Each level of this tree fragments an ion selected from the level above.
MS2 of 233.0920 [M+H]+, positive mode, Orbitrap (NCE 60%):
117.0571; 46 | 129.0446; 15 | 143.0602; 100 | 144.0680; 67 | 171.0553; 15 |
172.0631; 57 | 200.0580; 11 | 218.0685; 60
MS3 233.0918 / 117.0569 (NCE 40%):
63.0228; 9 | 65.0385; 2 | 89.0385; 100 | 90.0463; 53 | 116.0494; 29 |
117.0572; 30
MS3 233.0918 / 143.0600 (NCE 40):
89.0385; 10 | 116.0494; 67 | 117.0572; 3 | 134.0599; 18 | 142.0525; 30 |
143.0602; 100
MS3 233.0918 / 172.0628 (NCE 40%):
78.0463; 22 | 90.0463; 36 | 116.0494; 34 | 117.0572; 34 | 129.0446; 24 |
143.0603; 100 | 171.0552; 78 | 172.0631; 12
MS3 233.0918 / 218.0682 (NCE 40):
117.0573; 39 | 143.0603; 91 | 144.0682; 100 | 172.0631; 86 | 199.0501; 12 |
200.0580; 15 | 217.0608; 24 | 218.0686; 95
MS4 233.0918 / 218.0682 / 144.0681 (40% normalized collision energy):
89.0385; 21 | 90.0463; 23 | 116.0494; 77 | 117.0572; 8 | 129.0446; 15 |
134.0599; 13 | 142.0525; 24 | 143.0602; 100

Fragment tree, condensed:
C12H13N2O3+, minus C3H6O3 gives C9H7N2+
C12H13N2O3+, minus C2H5O2 gives C10H8N2O+
C12H13N2O3+, minus CH3 gives C11H10N2O3+, minus C2H2O3 gives C9H8N2+
FORMULA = C12H12N2O3
SMILES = COc1ccc(C)cc1-n1cnc(C(=O)O)c1
NAME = 1-(2-methoxy-5-methylphenyl)-1H-imidazole-4-carboxylic acid
